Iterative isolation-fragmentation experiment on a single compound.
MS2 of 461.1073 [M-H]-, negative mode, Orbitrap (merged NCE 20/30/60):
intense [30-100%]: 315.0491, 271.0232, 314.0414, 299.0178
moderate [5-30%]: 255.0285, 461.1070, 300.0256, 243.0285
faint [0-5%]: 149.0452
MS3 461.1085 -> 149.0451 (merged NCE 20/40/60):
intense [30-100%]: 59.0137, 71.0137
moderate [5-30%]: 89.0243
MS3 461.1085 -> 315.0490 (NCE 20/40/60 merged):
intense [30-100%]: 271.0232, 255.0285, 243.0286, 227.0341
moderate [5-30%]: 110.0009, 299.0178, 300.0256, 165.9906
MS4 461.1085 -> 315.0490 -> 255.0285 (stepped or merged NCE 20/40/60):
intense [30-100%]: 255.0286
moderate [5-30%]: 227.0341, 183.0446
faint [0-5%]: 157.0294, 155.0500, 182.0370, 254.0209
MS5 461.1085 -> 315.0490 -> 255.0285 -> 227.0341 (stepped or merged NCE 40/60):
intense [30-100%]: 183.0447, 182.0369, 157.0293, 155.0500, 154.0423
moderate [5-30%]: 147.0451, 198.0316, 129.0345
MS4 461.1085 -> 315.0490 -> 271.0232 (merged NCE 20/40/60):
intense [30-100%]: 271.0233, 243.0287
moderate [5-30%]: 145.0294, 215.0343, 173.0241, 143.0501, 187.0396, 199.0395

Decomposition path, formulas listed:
C22H21O11- -(C17H12O6)-> C5H9O5-
C22H21O11- -(C6H10O4)-> C16H11O7- -(C2H4O2)-> C14H7O5- -(CO)-> C13H7O4-
C22H21O11- -(C6H10O4)-> C16H11O7- -(C2H4O)-> C14H7O6-
FORMULA	C22H22O11
CLASS	Flavonoids / Flavonoid glycosides
SMILES	Oc1c(OC)cc(O)c2c(=O)c(OC3OC(C)C(O)C(O)C3O)c(-c3ccc(O)cc3)oc12
